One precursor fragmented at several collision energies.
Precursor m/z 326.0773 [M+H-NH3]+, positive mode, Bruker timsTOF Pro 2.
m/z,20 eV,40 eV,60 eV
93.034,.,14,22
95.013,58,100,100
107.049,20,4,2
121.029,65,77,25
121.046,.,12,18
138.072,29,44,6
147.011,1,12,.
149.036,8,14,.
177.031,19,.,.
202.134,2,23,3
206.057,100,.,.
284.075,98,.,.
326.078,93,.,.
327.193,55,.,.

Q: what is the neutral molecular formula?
C16H14N4O5
Which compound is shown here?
4-[({[5-(furan-2-yl)-1,2,4-oxadiazol-3-yl]methyl}carbamoyl)methoxy]benzamide
What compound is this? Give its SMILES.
C(N)(=O)c1ccc(OCC(=O)NCc2noc(-c3ccco3)n2)cc1
